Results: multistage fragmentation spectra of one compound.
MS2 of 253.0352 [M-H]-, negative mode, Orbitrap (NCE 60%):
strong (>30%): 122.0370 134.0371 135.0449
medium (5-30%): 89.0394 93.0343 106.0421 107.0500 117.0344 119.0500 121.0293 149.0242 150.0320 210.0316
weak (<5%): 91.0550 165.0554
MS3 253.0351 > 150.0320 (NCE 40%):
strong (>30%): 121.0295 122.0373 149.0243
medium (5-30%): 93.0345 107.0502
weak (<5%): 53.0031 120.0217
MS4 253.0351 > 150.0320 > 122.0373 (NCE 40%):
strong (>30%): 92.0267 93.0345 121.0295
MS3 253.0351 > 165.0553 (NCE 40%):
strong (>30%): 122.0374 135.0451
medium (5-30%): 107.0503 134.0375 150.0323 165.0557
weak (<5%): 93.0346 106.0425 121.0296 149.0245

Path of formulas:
C11H9O7- -(C3H3O4)-> C8H6O3- -(CO)-> C7H6O2-
C11H9O7- -(C2O4)-> C9H9O3-
FORMULA: C11H10O7
NP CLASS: Polyketides; Cyclic polyketides; Phthalide derivatives
SMILES: COc1c(C)c(O)c(C(=O)O)c2c1C(=O)OC2O
NAME: (+/-)-strobide B
REPORTED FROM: Coccomyces strobi
